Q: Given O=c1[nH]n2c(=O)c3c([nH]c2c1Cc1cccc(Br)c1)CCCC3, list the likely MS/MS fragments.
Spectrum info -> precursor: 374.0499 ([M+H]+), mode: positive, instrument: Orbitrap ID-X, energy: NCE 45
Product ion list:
168.9650 19
190.0613 13
204.0770 7
205.0848 100
218.0928 4
